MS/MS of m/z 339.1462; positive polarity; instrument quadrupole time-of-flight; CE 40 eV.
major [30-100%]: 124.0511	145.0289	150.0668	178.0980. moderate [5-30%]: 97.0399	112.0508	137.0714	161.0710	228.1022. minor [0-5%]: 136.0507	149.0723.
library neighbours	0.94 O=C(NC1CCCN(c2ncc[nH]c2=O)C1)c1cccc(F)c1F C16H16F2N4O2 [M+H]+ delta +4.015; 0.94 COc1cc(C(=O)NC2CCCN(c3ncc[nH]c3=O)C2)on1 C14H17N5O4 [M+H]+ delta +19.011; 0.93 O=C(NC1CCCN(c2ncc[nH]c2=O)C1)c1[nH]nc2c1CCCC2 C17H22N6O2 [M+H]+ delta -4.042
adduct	[M+H]+
candidate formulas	C13H21F3N4OS (+0.3 ppm), C16H23N2O4P (-1.8 ppm), C18H18N4O3 (+3.1 ppm), C10H22N6O5S (+5.0 ppm), C8H19ClF4N8 (+9.4 ppm); 51 CHNOPSFCl formulas within 10 ppm
formula	C18H18N4O3
fragments	228.1022 C14H14NO2+; 178.0980 C9H12N3O+; 161.0710 C9H9N2O+; 150.0668 C7H8N3O+; 145.0289 C9H5O2+; 137.0714 C7H9N2O+; 124.0511 C5H6N3O+; 112.0508 C4H6N3O+
smiles	O=C(NC1CCCN(c2ncc[nH]c2=O)C1)c1cc2ccccc2o1
